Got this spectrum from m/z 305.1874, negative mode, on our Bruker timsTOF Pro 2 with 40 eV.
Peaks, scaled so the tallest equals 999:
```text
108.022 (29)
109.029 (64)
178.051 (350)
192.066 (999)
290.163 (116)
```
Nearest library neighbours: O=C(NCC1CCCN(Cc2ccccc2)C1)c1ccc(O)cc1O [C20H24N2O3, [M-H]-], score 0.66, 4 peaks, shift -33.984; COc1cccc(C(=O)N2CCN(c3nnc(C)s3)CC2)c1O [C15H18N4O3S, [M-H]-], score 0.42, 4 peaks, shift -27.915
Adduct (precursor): [M-H]-
Best-fit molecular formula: C17H26N2O3
Fragment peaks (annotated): 290.163 C16H22N2O3-; 192.066 C10H10NO3-; 178.051 C9H8NO3-
SMILES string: COc1cccc(C(=O)NC(C)CN2CCCC(C)C2)c1O
